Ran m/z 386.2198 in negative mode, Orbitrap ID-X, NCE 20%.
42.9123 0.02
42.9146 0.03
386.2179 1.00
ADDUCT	[M-H]-
NEUTRAL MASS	387.2270
FORMULA	C20H29N5O3
